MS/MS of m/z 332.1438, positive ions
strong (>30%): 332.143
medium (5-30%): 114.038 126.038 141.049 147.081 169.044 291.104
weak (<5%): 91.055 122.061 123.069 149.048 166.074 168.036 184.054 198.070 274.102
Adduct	[M+H]+
Formula	C17H21N3O2S
Fragments	291.104 C14H17N3O2S+; 169.044 C7H9N2OS+; 114.038 C5H8NS+
Smiles	C=CCOc1ccccc1CNC(=O)NCc1sc(C)nc1C
Instrument	Bruker timsTOF Pro 2
Collision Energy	20 eV
Ccs	181.4
